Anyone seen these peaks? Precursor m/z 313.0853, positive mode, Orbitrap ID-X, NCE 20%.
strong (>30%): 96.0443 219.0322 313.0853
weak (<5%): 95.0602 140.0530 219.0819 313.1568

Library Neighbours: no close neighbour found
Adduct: [M+H]+
Formula: C16H13ClN4O
Precursor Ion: C16H14ClN4O+
Fragments: 219.0322 C11H8ClN2O+
Smiles: Cn1cc(C(=O)Nc2ccncc2)c(-c2ccccc2Cl)n1
